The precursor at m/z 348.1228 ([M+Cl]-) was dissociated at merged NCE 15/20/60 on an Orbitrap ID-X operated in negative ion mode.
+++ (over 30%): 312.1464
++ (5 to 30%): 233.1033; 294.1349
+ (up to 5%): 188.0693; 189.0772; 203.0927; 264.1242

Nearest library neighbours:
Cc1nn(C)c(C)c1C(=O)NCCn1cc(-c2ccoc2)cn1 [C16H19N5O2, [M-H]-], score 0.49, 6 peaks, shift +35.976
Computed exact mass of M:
313.1539
Formula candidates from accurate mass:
C16H19N5O2 (-1.5 ppm), C13H28FNO2S2 (-3.7 ppm), C11H22F3N5S (-4.5 ppm), C10H25Cl2N7 (-4.6 ppm); 13 CHNOPSFCl formulas within 5 ppm
What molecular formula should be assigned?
C16H19N5O2
Precursor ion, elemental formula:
C16H19ClN5O2-
What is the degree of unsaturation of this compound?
10
Canonical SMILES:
Cc1nc(N2CCOCC2)nc(C)c1NC(=O)c1ccncc1
